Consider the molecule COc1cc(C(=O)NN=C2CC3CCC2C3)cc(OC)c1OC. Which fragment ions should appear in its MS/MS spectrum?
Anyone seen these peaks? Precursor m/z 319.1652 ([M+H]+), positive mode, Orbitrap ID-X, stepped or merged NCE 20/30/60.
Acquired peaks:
+++ [above 30% of base peak] | 67.054 195.065 319.165
++ [5-30%] | 81.070 151.086 154.062 169.086 194.081
